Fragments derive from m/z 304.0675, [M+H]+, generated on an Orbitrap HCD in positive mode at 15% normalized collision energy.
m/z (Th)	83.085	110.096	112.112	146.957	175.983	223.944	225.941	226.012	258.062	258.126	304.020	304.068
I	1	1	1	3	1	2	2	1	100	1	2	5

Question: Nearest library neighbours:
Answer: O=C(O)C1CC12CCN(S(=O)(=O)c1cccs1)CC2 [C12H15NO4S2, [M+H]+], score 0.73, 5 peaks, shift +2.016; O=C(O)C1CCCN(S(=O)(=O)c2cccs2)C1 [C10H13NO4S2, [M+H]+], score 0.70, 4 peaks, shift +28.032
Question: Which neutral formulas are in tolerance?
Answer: C11H17Cl2F2NO2 (-0.7 ppm), C12H17NO4S2 (+1.1 ppm), C13H16ClFNO2P (+3.6 ppm), C9H10FN5O6 (-4.2 ppm), C14H19Cl2NS (-4.3 ppm); 26 CHNOPSFCl formulas within 5 ppm
Question: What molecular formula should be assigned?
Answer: C12H17NO4S2
Question: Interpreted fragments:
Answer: 258.062 C11H16NO2S2+
Question: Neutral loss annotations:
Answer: CH2O2 (formic acid (or H2O + CO)) to 258.062
Question: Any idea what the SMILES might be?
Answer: CC(C)C1(C(=O)O)CCN(S(=O)(=O)c2cccs2)C1
